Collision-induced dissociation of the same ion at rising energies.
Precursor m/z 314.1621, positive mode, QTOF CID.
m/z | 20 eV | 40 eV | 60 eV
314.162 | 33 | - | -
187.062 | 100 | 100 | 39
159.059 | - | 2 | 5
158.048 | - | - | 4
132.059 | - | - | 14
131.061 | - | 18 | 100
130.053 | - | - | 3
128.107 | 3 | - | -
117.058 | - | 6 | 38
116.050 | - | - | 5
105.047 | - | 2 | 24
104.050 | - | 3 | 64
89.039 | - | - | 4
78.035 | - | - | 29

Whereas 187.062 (C9H7N4O+) is the most intense fragment under gentle conditions, 131.061 (C8H7N2+) prevails under harsh ones.
{"adduct": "[M+H]+", "formula": "C16H19N5O2", "smiles": "C=C(C)CN(CC)C(=O)C(=O)Nc1c[nH]nc1-c1ccccn1", "name": "N-ethyl-N-(2-methylprop-2-en-1-yl)-N'-[3-(pyridin-2-yl)-1H-pyrazol-4-yl]ethanediamide"}
